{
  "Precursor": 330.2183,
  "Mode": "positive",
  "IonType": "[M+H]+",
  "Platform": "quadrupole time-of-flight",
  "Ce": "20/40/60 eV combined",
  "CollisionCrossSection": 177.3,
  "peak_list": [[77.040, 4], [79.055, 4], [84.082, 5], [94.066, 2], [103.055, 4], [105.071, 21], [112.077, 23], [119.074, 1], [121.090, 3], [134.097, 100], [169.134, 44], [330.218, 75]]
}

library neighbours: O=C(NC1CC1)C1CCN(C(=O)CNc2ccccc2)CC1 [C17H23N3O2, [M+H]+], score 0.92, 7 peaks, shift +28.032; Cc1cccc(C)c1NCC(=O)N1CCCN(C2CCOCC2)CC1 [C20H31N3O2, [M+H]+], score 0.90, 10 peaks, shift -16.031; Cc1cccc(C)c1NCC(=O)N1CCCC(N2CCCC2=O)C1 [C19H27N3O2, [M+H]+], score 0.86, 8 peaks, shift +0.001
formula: C19H27N3O2
precursor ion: C19H28N3O2+
smiles: Cc1cccc(C)c1NCC(=O)N1CCC(C(=O)NC2CC2)CC1
